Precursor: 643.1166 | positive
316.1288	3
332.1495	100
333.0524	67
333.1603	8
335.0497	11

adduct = [2M+Na]+
formula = C13H12ClFN4O2
instrument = Bruker timsTOF Pro 2
collision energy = 40 eV
ccs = 234.5
